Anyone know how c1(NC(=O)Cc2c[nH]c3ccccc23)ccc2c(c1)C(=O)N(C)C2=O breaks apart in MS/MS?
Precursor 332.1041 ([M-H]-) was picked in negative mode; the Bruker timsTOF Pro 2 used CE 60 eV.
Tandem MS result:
115.032  0.020
160.028  1.000
173.035  0.051
175.052  0.387
